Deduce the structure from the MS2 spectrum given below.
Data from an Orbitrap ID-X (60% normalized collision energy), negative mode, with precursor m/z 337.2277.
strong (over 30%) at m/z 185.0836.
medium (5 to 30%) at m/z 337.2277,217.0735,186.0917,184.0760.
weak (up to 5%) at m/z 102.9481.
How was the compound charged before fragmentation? [M-H]-
Identify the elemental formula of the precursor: C22H29N2O-
Give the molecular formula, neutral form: C22H30N2O
Identify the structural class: Organoheterocyclic compounds > Quinolines and derivatives
Predicted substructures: tertiary amine; benzene ring; pyridine; pyrrolidine
Translate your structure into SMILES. Cc1[nH]c2c(C)cccc2c(=O)c1CN1CC2(C)CC1CC(C)(C)C2
